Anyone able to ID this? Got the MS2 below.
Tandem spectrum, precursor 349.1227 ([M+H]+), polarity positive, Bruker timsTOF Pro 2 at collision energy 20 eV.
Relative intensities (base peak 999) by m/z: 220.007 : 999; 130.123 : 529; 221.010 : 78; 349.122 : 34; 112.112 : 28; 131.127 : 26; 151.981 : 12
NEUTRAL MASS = 348.1144
PRECURSOR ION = C17H21N2O4S+
FORMULA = C17H20N2O4S
RDBE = 9
SMILES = CC1CN(C(=O)c2ccsc2NC(=O)c2ccco2)CC(C)(C)O1
